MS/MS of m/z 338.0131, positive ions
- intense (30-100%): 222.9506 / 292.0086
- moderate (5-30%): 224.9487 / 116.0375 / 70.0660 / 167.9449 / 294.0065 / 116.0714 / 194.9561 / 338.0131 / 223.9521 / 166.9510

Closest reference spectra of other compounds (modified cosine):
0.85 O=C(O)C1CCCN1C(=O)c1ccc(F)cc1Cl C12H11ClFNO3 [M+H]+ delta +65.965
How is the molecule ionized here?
[M+H]+
Chemical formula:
C13H12BrN3O3
Deduced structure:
O=C(O)C1CCCN1C(=O)c1n[nH]c2ccc(Br)cc12
MS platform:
Bruker timsTOF Pro 2
CE:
stepped 20/40/60 eV
Collision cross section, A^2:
166.6
